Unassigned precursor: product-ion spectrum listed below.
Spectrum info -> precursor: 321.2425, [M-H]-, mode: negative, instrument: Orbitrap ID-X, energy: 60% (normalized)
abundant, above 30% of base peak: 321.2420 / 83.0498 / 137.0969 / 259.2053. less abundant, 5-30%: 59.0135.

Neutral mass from [M-H]-: 321.2425 + 1.0073 = 322.2498 Da.
Within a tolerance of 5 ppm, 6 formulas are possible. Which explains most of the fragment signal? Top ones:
C14H35N4O2P 0.0 ppm, 74%
C15H35ClN4O -0.5 ppm, 21%
C13H31FN6O2 +1.6 ppm, 74%
C20H34O3 -3.2 ppm, 100%
C18H33F3O +4.4 ppm, 40%
Consensus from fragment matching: C20H34O3 (-3.2 ppm error, RDBE 4).
Given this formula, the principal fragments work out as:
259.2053 C18H27O-, loss of C2H6O2
137.0969 C9H13O-, loss of C11H20O2
83.0498 C5H7O-, loss of C15H26O2
59.0135 C2H3O2-, loss of C18H30O; acetate or sugar cross-ring ion
Formula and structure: C20H34O3; C=C1CCC2C(C)(C)CC(O)CC2(C)C1CCC(C)CC(=O)O
